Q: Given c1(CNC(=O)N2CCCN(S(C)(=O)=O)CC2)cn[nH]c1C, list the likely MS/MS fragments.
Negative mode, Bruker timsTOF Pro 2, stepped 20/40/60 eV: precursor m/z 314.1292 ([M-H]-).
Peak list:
78.9851 (9, CH3O2S-), 93.9975 (6, CH4NO2S-), 177.0703 (100, C6H13N2O2S-), 220.0759 (58, C7H14N3O3S-), 271.1235 (6), 314.1299 (4, C12H20N5O3S-)
Ion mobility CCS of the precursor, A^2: 164.8
